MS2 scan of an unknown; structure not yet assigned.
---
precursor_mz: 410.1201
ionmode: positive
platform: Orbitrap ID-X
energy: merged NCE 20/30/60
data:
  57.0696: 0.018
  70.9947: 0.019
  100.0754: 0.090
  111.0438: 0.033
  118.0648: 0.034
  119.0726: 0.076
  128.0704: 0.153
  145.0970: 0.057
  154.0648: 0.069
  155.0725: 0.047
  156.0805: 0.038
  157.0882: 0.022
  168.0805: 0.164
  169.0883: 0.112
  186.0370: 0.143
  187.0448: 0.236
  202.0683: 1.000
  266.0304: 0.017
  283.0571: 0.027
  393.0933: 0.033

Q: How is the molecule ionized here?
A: [M+H]+
Q: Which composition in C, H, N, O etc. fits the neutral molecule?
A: C18H23N3O4S2
Q: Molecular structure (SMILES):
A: CC(NC(=O)CCCCC(N)=O)c1ccccc1NS(=O)(=O)c1cccs1
